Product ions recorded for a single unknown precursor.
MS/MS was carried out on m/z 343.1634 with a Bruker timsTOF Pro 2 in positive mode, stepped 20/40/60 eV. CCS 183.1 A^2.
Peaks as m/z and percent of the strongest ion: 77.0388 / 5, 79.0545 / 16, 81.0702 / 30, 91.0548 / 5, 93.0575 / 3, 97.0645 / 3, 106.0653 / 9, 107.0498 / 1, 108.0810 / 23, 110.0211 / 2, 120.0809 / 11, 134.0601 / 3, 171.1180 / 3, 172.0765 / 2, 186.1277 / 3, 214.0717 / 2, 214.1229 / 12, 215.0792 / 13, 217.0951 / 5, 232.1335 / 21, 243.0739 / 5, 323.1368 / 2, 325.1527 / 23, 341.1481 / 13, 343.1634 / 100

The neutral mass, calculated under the [M+H]+ assumption, is 343.1634 - 1.0073 = 342.1561 Da.
Formula: C17H21F3N2O2, +1.8 ppm, RDBE 7 (one of 55 candidates at 10 ppm).
Top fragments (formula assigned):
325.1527 C17H20F3N2O+, loss of water (H2O)
232.1335 C14H18NO2+, loss of C3H4F3N
108.0810 C7H10N+, loss of C10H12F3NO2
81.0702 C6H9+, loss of C11H13F3N2O2
79.0545 C6H7+, loss of C11H15F3N2O2
Cleaved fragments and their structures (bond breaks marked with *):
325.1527 *C1CCC(C(=O)Nc2cccc3c2CN(CC(F)(F)F)C3)CC1
81.0702 *C1CCC(*)CC1
79.0545 *C1CCC(*)CC1
Formula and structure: C17H21F3N2O2; OC1CCC(C(=O)Nc2cccc3c2CN(CC(F)(F)F)C3)CC1
